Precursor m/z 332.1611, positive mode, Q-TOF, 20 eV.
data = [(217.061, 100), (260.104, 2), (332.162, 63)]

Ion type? [M+H]+. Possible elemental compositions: C17H21N3O4 (+1.9 ppm), C13H25F3NO3P (+4.3 ppm), C17H21F4NO (-6.4 ppm), C8H20F3N9S (+7.2 ppm); 44 CHNOPSFCl formulas within 10 ppm. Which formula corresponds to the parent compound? C17H21N3O4. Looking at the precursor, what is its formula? C17H22N3O4+. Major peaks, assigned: 217.061 C11H9N2O3+. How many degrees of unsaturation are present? 9. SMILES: [nH]1c(=O)n(CC)c(=O)c2ccc(C(=O)N3CCOCC3CC)cc12.
